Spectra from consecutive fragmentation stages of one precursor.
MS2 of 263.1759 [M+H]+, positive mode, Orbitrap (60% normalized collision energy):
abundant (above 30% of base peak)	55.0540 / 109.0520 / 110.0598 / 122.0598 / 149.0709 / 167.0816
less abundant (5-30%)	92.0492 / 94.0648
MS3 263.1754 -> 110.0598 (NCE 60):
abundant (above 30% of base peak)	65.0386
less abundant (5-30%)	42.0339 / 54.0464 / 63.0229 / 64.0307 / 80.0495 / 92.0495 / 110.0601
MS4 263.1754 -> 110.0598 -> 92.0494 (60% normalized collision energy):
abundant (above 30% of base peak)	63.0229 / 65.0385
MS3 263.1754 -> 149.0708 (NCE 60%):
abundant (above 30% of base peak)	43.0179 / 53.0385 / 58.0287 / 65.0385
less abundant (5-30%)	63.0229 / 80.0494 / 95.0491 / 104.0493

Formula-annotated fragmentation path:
C15H23N2O2+ -(C9H15NO)-> C6H8NO+ -(H2O)-> C6H6N+
C15H23N2O2+ -(C7H14O)-> C8H9N2O+
Question: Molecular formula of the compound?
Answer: C15H22N2O2
Question: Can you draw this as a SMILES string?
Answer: Cc1cc(C(=O)N(C)CC2CCCCC2)cc(=O)[nH]1
